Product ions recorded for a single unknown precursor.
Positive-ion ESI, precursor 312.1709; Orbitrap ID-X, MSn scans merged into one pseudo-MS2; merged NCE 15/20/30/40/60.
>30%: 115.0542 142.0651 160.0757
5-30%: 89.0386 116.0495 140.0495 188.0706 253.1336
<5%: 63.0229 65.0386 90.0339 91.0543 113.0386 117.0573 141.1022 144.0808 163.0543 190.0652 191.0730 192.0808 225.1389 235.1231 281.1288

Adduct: [M+H]+
Formula: C18H21N3O2
Smiles: CNC(=O)C1(NC(=O)c2cc(C)c3ccccc3n2)CCCC1
